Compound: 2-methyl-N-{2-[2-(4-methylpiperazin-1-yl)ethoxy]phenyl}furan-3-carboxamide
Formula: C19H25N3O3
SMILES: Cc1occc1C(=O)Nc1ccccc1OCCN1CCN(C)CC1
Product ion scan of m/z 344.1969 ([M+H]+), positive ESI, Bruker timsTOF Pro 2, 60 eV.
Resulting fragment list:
# S > 30 %
70.0652; 84.0807; 98.0838; 109.0288; 127.1232
# M 5–30 %
82.0649; 83.0603; 97.0761; 112.0996
# W ≤ 5 %
111.0919; 125.1075; 126.1151
CCS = 178.2
